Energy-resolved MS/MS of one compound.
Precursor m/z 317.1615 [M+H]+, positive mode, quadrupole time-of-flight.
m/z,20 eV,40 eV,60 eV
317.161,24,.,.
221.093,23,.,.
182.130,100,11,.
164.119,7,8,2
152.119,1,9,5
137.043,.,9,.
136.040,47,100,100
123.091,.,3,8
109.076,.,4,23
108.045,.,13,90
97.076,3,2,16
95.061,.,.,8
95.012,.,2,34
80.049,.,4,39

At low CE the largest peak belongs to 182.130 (C9H16N3O+); by high CE, 136.040 (C7H6NO2+) is largest.
MS2 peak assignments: 221.093 C11H13N2O3+, 182.130 C9H16N3O+, 136.040 C7H6NO2+, 109.076 C6H9N2+, 108.045 C6H6NO+, 97.076 C5H9N2+, 95.012 C5H3O2+, 80.049 C5H6N+. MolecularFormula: C16H20N4O3. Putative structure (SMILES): Cc1nc(O)ccc1C(=O)NC1CCOC1c1cn(C)nc1C.
